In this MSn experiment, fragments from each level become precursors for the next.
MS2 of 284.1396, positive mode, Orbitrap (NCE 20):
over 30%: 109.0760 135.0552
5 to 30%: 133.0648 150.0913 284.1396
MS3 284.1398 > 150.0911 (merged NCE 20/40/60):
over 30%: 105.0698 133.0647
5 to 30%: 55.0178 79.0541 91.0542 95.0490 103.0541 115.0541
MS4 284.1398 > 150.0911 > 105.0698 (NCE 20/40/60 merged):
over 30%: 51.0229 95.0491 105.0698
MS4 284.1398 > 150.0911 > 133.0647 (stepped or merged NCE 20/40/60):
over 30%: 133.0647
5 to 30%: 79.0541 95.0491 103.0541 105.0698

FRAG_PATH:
C16H18N3O2+ -(C7H6N2O)-> C9H12NO+ -(CH3NO)-> C8H9+
C16H18N3O2+ -(C7H6N2O)-> C9H12NO+ -(H3N)-> C9H9O+
adduct: [M+H]+
formula: C16H17N3O2
smiles: Cc1cnccc1NC(=O)NC1c2ccccc2CC1O
